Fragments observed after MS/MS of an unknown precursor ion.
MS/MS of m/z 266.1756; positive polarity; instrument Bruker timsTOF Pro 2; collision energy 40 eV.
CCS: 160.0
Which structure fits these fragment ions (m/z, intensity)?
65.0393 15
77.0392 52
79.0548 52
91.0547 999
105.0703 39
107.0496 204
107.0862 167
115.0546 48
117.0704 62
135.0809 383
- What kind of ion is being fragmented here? [M+H]+
- Molecule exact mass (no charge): 265.1678
- What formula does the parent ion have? C15H24NO3+
- Annotate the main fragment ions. 135.0809 C9H11O+; 117.0704 C9H9+; 107.0862 C8H11+; 107.0496 C7H7O+; 91.0547 C7H7+
- What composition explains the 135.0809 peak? C9H11O+
- Interpret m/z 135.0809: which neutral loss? C6H13NO2
- Anything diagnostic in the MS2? 91.0547 = benzyl/tropylium, 77.0392 = phenyl
- Give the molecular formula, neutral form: C15H23NO3
- How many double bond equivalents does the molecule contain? 5
- Which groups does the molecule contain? alcohol, tertiary amine, benzene ring, pyrrolidine
- Any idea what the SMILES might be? CCOc1ccccc1CN1CCC(CO)(CO)C1
- Give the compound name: {1-[(2-ethoxyphenyl)methyl]-3-(hydroxymethyl)pyrrolidin-3-yl}methanol
